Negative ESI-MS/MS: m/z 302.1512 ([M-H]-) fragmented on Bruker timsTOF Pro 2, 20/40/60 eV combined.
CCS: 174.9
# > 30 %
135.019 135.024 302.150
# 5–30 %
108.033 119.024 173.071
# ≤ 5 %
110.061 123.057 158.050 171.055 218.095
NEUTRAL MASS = 303.1583
PRECURSOR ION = C16H20N3O3-
FRAGMENTS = 173.071 C10H9N2O-, 171.055 C10H7N2O-, 135.019 C6H3N2O2-, 119.024 C6H3N2O-, 108.033 C5H4N2O-
FORMULA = C16H21N3O3
RDBE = 8
GROUPS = amide, methoxy, pyridine, piperidine
SMILES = COc1ccncc1NC(=O)C1CCCN(C(=O)C2CC2)C1
